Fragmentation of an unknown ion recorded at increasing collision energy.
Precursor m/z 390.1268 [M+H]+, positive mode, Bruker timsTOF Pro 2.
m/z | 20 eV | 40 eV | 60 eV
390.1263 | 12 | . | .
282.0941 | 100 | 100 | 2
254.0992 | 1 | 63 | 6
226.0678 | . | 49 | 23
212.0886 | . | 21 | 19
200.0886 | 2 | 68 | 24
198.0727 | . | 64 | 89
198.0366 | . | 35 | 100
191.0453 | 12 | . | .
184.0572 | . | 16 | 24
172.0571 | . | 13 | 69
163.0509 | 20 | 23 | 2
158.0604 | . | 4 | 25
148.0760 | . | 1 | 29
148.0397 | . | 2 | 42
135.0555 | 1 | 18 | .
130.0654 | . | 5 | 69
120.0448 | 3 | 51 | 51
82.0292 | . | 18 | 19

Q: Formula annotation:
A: C19H17F2N3O4
Q: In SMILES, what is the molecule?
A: O=C(CCc1nc(-c2ccco2)no1)N1CCCc2cc(OC(F)F)ccc21
Q: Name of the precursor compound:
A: 1-[6-(difluoromethoxy)-1,2,3,4-tetrahydroquinolin-1-yl]-3-[3-(furan-2-yl)-1,2,4-oxadiazol-5-yl]propan-1-one
